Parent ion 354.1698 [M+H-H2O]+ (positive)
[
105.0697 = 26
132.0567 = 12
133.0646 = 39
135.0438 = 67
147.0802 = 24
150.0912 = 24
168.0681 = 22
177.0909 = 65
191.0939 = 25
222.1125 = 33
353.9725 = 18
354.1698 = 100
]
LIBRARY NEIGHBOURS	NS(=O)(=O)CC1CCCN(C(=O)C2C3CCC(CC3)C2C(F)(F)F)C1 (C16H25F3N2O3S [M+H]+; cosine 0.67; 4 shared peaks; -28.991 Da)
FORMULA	C21H25NO5
GROUPS	amide; alcohol; benzene ring; furan
SMILES	CC1(C)Cc2cccc(OCC(=O)NCC3(O)CCCc4occc43)c2O1
INSTRUMENT	Orbitrap ID-X
COLLISION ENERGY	merged NCE 20/30/60
